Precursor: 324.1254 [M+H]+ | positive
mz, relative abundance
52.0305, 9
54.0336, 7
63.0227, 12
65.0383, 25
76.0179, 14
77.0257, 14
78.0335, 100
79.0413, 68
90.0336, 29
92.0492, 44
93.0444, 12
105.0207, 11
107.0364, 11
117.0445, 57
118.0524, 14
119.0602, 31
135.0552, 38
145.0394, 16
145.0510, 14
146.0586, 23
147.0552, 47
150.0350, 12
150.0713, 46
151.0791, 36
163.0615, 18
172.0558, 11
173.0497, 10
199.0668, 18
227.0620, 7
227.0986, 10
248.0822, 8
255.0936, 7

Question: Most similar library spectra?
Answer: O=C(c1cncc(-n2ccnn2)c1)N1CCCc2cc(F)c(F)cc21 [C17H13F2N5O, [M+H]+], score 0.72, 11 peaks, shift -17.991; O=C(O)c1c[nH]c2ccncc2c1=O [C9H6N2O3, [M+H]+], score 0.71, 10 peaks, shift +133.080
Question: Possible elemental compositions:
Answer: C9H15F6N5O (+0.1 ppm), C17H14FN5O (-0.4 ppm), C20H13N5 (+3.2 ppm); 23 CHNOPSFCl formulas within 5 ppm
Question: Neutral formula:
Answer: C17H14FN5O
Question: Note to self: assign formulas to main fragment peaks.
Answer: 147.0552 C8H7N2O+; 117.0445 C7H5N2+; 78.0335 C5H4N+
Question: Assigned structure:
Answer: O=C(c1cncc(-n2ccnn2)c1)N1CCCc2ccc(F)cc21
Question: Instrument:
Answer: Orbitrap ID-X
Question: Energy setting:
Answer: NCE 60%
